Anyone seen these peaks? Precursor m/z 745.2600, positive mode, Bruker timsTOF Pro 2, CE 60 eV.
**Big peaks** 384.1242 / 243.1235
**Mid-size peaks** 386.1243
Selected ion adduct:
[2M+Na]+
What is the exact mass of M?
361.1348
Label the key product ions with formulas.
384.1242 C19H23NNaO4S+
Neutral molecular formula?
C19H23NO4S
Top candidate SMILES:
O=C(NC1CCCCCC1)c1ccc(CS(=O)(=O)c2ccccc2)o1
